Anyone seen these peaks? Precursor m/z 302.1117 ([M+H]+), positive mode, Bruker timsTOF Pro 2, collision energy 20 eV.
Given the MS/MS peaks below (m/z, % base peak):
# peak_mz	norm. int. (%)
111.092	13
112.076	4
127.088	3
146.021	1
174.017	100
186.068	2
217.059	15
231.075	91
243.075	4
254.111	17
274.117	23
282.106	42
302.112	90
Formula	C13H14F3N3O2
Smiles	CC1C(=O)N(C)CCN1C(=O)c1cccnc1C(F)(F)F
